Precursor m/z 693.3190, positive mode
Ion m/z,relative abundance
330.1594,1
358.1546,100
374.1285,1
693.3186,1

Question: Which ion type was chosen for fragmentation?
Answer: [2M+Na]+
Question: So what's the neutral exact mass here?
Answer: 335.1645
Question: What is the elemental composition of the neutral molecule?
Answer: C17H22FN3O3
Question: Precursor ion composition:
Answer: C34H44F2N6NaO6+
Question: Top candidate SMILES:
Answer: CN1CCN(C(=O)CN2CCCCC(O)C2=O)c2ccc(F)cc21
Question: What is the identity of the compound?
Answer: 1-[2-(6-fluoro-4-methyl-1,2,3,4-tetrahydroquinoxalin-1-yl)-2-oxoethyl]-3-hydroxyazepan-2-one
Question: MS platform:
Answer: Bruker timsTOF Pro 2
Question: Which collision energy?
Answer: stepped 20/40/60 eV
Question: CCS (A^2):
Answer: 256.0
